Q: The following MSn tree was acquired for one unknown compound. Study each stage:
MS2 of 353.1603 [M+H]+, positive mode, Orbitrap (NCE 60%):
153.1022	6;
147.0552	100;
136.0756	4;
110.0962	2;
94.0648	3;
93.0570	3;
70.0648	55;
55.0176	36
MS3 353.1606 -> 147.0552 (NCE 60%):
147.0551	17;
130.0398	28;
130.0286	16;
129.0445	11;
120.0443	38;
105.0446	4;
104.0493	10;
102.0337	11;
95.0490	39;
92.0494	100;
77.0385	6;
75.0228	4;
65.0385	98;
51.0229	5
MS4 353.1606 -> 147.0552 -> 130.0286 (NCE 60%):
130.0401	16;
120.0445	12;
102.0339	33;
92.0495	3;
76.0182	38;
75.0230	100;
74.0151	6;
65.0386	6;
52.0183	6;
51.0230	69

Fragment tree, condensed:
C19H21N4O3+ -(C11H14N2O2)-> C8H7N2O+ -(H3N)-> C8H4NO+
1. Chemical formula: C19H20N4O3
2. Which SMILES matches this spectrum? Cc1cc(C2CCCN2C(=O)CCn2cnc3ccccc3c2=O)no1
